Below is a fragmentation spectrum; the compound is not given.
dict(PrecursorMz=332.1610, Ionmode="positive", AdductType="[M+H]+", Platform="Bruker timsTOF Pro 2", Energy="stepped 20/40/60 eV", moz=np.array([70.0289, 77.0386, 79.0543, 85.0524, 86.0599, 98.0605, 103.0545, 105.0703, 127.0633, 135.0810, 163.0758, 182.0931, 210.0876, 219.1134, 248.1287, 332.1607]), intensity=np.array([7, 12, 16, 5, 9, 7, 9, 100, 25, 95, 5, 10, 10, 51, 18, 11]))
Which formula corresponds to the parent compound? C17H21N3O4. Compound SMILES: Cc1nnc(C2COCCN2C(=O)COc2c(C)cccc2C)o1.
